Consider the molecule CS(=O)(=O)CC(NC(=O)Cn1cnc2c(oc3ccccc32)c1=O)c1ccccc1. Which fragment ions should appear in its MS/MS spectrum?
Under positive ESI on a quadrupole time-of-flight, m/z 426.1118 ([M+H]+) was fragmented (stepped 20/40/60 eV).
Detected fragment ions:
> 30 %:
227.046 / 199.051 / 169.040 / 104.063
5–30 %:
426.113 / 187.051 / 183.048 / 91.055 / 170.024 / 144.045
≤ 5 %:
103.055 / 171.055
CCS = 200.7
